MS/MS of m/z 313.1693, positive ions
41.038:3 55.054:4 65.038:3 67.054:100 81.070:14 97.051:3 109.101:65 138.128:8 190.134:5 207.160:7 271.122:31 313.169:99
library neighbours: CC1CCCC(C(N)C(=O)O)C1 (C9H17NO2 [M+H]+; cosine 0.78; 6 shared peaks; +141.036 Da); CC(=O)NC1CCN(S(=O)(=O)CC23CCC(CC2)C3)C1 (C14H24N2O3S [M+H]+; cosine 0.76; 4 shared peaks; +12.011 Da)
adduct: [M+H]+
formula: C14H24N4O2S
fragments: 271.122 C11H19N4O2S+; 109.101 C8H13+; 81.070 C6H9+; 67.054 C5H7+; 55.054 C4H7+
smiles: CC(C)n1ncnc1CNS(=O)(=O)CC12CCC(CC1)C2
instrument: Orbitrap ID-X
collision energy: NCE 20/30/60 merged
